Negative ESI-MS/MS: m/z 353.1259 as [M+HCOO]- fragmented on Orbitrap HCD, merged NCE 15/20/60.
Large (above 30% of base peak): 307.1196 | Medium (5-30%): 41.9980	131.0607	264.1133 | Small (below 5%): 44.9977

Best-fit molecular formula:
C17H16N4O2
Best-matching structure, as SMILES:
O=C(N)Cn1c(CNC(=O)c2ccccc2)nc2ccccc21
